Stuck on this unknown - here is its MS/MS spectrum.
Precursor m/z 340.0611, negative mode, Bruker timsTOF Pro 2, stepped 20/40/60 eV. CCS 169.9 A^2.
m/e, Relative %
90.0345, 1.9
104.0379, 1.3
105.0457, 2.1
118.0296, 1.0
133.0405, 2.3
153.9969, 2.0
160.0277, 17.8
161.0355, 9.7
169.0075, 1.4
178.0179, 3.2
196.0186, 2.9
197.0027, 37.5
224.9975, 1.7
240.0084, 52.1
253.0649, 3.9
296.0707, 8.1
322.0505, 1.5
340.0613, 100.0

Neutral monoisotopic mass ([M-H]-): 340.0611 + 1.0073 = 341.0684 Da
Q: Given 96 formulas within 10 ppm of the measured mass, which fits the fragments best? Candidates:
C11H9F2N7O4 -0.1 ppm, 100%
C13H15N3O6S +0.6 ppm, 100%
C12H13FN5O4P -1.6 ppm, 100%
C15H12N5O3P +1.8 ppm, 100%
No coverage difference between C13H15N3O6S and C11H9F2N7O4 was observed; formula = C13H15N3O6S (+0.6 ppm, RDBE 8).
Taking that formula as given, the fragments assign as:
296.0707 C12H14N3O4S-, loss of carbon dioxide (CO2)
240.0084 C8H6N3O4S-, loss of C5H8O2
197.0027 C7H5N2O3S-, loss of C6H9NO3
178.0179 C5H8NO4S-, loss of C8H6N2O2
161.0355 C8H5N2O2-, loss of C5H9NO4S
Here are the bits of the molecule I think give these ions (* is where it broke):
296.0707 *CC(C)CNS(=O)(=O)c1ccc2[nH]c(=O)[nH]c(=O)c2c1
240.0084 *NS(=O)(=O)c1ccc2[nH]c(=O)[nH]c(=O)c2c1
178.0179 *S(=O)(=O)NCC(C)CC(=O)O
161.0355 *c1ccc2[nH]c(=O)[nH]c(=O)c2c1
All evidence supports C13H15N3O6S with the connectivity CC(CNS(=O)(=O)c1ccc2[nH]c(=O)[nH]c(=O)c2c1)CC(=O)O.
